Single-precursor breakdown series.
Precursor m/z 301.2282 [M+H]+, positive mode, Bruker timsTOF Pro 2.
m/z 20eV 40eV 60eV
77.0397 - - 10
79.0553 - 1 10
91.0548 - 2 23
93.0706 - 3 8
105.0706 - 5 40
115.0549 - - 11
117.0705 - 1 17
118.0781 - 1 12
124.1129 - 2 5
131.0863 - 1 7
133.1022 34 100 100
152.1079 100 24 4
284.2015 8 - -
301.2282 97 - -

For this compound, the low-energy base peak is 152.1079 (C9H14NO+) and the high-energy base peak is 133.1022 (C10H13+).
fragments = 152.1079 C9H14NO+, 133.1022 C10H13+, 118.0781 C9H10+, 117.0705 C9H9+, 115.0549 C9H7+, 105.0706 C8H9+, 91.0548 C7H7+, 79.0553 C6H7+
formula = C19H28N2O
smiles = Cc1cc(C)c(CNC(=O)CC2CC3CCC(C2)N3)c(C)c1
